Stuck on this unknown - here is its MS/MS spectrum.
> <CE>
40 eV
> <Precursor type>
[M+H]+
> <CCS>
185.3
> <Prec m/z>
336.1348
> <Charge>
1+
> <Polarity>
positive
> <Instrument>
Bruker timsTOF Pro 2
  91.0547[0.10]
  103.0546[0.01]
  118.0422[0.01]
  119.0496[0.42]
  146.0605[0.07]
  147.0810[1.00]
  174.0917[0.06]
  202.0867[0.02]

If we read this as [M+H]+, the neutral should be 336.1348 - 1.0073 = 335.1275 Da.
Elemental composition C19H17N3O3 (+1.6 ppm, RDBE 13), picked from 58 formulas within 10 ppm.
Main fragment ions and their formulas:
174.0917 C11H12NO+, loss of C8H6N2O2
146.0605 C9H8NO+, loss of C10H10N2O2
119.0496 C8H7O+, loss of C11H11N3O2
91.0547 C7H7+, loss of C12H11N3O3
Cleavage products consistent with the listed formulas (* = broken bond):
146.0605 *c1ccc(-c2nc(*)co2)cc1
119.0496 *c1ccc(OCC)cc1
The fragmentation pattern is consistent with CCOc1ccc(-c2nc(Cn3ccc(C)c(C#N)c3=O)co2)cc1, formula C19H17N3O3.
